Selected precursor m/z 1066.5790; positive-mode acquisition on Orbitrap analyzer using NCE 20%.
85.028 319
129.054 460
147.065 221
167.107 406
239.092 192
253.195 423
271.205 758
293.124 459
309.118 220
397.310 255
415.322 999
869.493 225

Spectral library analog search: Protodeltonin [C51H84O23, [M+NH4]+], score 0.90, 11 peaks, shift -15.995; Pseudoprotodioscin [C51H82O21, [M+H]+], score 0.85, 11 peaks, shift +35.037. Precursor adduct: [M+NH4]+. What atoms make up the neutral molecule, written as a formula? C51H84O22. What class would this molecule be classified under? Steroids and steroid derivatives / Steroidal glycosides. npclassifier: Terpenoids; Steroids. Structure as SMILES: CC(CCC1(O)OC2CC3C4CC=C5CC(OC6OC(CO)C(OC7OC(C)C(O)C(O)C7O)C(O)C6OC6OC(C)C(O)C(O)C6O)CCC5(C)C4CCC3(C)C2C1C)COC1OC(CO)C(O)C(O)C1O.
